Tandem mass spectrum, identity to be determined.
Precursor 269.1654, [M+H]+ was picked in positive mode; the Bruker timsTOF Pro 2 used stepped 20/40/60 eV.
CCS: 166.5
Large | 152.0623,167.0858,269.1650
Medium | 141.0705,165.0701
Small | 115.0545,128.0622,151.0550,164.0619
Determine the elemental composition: C17H20N2O. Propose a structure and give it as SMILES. CN(C)CC(=O)NC1CC1c1cccc2ccccc12.
